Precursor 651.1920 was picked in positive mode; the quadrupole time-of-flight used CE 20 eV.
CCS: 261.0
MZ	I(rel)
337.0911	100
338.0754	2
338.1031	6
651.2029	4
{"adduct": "[2M+Na]+", "formula": "C15H14N4O4", "fragments": "337.0911 C15H14N4NaO4+"}
